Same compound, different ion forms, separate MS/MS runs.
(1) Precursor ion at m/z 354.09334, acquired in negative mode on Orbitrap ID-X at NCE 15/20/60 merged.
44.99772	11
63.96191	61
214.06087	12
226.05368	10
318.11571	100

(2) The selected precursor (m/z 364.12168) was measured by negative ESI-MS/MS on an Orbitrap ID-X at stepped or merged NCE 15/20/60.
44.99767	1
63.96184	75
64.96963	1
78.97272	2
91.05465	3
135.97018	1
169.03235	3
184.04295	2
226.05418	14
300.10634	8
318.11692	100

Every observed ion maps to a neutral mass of 319.1239 from 354.09334 as [M+Cl]-; 319.1235 from 364.12168 as [M+HCOO]-.
Formula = C17H21NO3S
Fragments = from the [M+Cl]- precursor, 318.11571 C17H20NO3S-; 226.05368 C10H12NO3S-; 63.96191 O2S-
Smiles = c1(CC(O)CNS(=O)(=O)Cc2cccc(C)c2)ccccc1
